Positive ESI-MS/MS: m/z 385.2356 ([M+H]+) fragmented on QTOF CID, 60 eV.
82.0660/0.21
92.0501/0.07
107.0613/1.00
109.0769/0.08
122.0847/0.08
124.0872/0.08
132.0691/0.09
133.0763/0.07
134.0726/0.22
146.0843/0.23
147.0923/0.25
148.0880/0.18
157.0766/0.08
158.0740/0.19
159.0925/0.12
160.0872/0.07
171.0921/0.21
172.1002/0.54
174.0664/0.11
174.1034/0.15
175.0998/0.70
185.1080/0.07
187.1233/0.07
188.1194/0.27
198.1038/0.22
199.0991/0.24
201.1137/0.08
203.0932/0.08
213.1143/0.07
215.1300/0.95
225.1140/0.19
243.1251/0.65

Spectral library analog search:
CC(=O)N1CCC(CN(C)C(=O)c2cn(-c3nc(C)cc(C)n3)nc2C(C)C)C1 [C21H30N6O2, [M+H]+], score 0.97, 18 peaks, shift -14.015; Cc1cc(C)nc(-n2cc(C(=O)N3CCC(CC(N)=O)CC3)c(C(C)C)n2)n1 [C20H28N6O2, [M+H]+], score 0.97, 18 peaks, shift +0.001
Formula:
C20H28N6O2
Give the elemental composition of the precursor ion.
C20H29N6O2+
Identify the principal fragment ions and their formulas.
215.1300 C12H15N4+; 175.0998 C9H11N4+; 107.0613 C6H7N2+
Rings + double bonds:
10
Predicted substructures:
amide, piperidine, pyrazole, pyrimidine
Elucidated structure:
C1C(CC(N)=O)CCCN1C(=O)c1cn(-c2nc(C)cc(C)n2)nc1C(C)C
